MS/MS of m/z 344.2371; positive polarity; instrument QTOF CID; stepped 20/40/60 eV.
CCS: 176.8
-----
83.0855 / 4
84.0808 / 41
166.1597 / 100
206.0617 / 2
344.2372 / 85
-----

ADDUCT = [M+H]+
CANDIDATE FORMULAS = C17H30F5N (-0.1 ppm), C17H33N3O2S (+1.4 ppm), C22H30FNO (-3.8 ppm), C18H34NO3P (+6.4 ppm); 17 CHNOPSFCl formulas within 10 ppm
FORMULA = C17H33N3O2S
DIAGNOSTIC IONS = 84.0808 = tetrahydropyridinium (piperidine type)
NAME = 1-cyclohexyl-N-(1-methanesulfonylpiperidin-4-yl)piperidin-3-amine
SMILES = C1CN(S(C)(=O)=O)CCC1NC1CCCN(C2CCCCC2)C1
